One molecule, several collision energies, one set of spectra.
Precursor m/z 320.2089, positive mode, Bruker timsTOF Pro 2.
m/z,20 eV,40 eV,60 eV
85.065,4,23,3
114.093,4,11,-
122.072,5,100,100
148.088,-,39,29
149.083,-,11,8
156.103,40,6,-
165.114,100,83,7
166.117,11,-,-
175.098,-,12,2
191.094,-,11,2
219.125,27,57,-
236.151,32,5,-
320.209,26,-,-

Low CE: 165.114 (C8H13N4+) most intense. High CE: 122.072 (C6H8N3+) most intense.
Which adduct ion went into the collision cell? [M+H]+
Annotate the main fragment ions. 236.151 C11H18N5O+; 219.125 C11H15N4O+; 191.094 C9H11N4O+; 175.098 C9H11N4+; 165.114 C8H13N4+; 156.103 C8H14NO2+; 149.083 C7H9N4+; 148.088 C8H10N3+
Which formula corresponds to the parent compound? C16H25N5O2
Proposed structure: CC(C)CC(=O)NCCC(=O)N1CCN(c2ncccn2)CC1
